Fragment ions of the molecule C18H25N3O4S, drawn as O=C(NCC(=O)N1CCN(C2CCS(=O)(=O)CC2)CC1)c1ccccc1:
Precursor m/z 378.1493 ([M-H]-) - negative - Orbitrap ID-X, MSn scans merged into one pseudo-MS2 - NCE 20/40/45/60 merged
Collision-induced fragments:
63.9621 276
111.9960 117
116.0505 847
160.0403 999
246.0883 191
378.1485 556
